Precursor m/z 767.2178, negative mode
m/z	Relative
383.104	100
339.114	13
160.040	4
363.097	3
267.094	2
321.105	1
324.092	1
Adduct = [2M-H]-
Formula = C20H17FN2O5
Precursor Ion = C40H33F2N4O10-
Smiles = CC1Oc2c(cccc2C(=O)N2CCc3c(F)ccc(C(=O)O)c3C2)NC1=O
Instrument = Bruker timsTOF Pro 2
Collision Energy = 40 eV
Ccs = 256.6
